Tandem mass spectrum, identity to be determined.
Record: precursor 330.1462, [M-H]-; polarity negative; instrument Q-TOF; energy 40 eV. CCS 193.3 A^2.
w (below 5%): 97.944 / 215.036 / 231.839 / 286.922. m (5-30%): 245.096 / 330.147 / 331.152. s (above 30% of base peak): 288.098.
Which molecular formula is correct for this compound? C17H21N3O4. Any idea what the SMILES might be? CC(C)n1c(=O)[nH]c2cc(C(=O)NCC3CCCO3)ccc2c1=O. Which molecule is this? 2,4-dioxo-N-[(oxolan-2-yl)methyl]-3-(propan-2-yl)-1,2,3,4-tetrahydroquinazoline-7-carboxamide.
